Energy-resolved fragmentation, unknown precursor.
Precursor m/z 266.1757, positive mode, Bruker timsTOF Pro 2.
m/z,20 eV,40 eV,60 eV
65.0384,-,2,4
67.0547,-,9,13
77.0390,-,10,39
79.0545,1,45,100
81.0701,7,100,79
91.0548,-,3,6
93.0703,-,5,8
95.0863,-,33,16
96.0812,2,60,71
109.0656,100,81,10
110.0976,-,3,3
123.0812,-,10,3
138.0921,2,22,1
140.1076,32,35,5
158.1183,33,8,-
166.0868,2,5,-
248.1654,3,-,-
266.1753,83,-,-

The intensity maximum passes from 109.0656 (C7H9O+) at low energy to 79.0545 (C6H7+) at high energy.
Q: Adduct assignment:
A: [M+H]+
Q: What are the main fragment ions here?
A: 158.1183 C8H16NO2+; 140.1076 C8H14NO+; 138.0921 C8H12NO+; 123.0812 C8H11O+; 109.0656 C7H9O+; 96.0812 C6H10N+; 95.0863 C7H11+; 81.0701 C6H9+
Q: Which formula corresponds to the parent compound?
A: C15H23NO3
Q: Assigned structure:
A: O=C(O)CCC1CCCN(C(=O)C2C3CCCC32)C1
